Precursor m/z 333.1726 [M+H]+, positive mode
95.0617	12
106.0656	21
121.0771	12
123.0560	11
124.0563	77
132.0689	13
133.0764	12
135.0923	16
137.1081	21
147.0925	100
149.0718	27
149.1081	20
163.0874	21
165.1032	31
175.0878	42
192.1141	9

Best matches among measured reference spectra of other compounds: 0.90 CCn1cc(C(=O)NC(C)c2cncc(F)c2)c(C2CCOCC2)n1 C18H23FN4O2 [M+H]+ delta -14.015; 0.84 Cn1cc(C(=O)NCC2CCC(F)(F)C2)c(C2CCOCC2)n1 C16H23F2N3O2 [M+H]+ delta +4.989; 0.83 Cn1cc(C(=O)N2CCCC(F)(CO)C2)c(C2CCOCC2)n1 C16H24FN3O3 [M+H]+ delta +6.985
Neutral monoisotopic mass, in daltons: 332.1649
Formula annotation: C17H21FN4O2
Annotated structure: CC(NC(=O)c1cn(C)nc1C1CCOCC1)c1cncc(F)c1
MS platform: Bruker timsTOF Pro 2
Collision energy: 40 eV
Collision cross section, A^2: 174.9
